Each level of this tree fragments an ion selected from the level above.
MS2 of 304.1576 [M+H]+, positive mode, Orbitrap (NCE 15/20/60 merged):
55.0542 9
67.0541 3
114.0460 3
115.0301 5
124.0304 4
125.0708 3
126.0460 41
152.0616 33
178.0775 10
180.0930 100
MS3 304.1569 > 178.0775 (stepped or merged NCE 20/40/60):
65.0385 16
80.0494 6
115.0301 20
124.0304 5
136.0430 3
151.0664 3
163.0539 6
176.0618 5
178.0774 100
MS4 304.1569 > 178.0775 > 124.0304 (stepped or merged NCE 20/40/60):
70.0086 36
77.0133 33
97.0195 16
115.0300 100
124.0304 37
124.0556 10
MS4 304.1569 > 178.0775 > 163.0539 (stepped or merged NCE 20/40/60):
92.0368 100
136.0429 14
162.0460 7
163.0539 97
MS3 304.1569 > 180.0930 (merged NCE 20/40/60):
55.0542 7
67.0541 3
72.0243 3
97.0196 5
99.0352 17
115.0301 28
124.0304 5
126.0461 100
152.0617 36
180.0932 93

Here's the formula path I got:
C15H19FN5O+ -(C6H10N2O)-> C9H9FN3+ -(C4H6)-> C5H3FN3+
C15H19FN5O+ -(C6H10N2O)-> C9H9FN3+ -(CH3)-> C8H6FN3+
C15H19FN5O+ -(C6H8N2O)-> C9H11FN3+
1. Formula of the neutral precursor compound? C15H18FN5O
2. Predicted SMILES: CCc1cnc(OC2CCN(c3ncc(F)cn3)CC2)nc1
